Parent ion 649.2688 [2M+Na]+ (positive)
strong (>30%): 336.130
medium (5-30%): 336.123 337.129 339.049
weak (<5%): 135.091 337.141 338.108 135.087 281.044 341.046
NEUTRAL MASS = 313.1402
FORMULA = C15H18F3N3O
RDBE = 7
GROUPS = nitrile, urea, benzene ring, trifluoromethyl
SMILES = CCN(CC(C)C#N)C(=O)NC(c1ccccc1)C(F)(F)F
INSTRUMENT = Bruker timsTOF Pro 2
COLLISION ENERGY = 40 eV
CCS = 239.7
